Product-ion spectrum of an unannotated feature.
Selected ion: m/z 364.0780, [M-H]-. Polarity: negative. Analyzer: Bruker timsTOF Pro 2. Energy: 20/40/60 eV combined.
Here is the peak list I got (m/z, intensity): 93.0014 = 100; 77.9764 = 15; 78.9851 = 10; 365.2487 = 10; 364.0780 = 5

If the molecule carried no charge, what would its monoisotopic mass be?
365.0852
Annotation, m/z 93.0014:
C2H5O2S-
Formula:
C18H20ClNO3S
How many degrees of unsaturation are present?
9
Predicted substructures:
amide, benzene ring, aryl chloride
Which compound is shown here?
N-[(4-chlorophenyl)methyl]-2-(3-phenylpropanesulfonyl)acetamide
Identify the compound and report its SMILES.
O=C(CS(=O)(=O)CCCc1ccccc1)NCc1ccc(Cl)cc1
